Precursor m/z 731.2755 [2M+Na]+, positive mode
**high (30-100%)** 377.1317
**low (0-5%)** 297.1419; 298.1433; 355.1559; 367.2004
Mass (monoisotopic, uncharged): 354.1413. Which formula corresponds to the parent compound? C17H23FN2O3S. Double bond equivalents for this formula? 7. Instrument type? Bruker timsTOF Pro 2. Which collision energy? 40 eV. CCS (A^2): 258.4.
